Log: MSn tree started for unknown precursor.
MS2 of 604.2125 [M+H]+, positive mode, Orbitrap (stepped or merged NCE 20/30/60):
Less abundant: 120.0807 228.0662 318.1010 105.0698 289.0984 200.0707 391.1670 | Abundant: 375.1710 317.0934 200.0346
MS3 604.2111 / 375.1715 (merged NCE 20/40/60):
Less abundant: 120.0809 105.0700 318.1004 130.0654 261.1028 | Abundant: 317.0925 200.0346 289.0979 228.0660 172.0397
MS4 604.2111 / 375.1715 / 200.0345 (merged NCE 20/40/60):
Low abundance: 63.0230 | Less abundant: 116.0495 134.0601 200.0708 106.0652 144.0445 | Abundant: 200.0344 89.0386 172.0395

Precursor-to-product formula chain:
C32H34N3O7S+, minus C9H11NO4S gives C23H23N2O3+
Formula	C32H33N3O7S
Class	Quinolines and derivatives / Pyrroloquinolines
Smiles	c1(C)cc(CS(=O)(=O)NC(=O)Cc2ccccc2OC)ccc1N1Cc2c(c(OCC)c3cccnc3c2OCC)C1=O
